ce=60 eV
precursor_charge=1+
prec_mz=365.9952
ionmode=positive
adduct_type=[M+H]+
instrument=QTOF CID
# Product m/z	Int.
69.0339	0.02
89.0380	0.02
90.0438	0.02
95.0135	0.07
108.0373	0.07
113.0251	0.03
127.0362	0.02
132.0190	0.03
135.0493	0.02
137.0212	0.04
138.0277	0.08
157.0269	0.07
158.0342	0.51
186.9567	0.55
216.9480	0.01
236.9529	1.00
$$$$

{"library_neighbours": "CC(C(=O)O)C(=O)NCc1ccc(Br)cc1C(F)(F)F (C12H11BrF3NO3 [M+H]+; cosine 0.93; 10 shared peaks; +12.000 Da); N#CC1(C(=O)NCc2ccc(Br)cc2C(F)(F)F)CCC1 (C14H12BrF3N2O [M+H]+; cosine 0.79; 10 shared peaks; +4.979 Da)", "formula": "C13H11BrF3NO3", "groups": "carboxylic acid, amide, benzene ring, trifluoromethyl, aryl bromide", "smiles": "O=C(O)C1(C(=O)NCc2ccc(Br)cc2C(F)(F)F)CC1"}
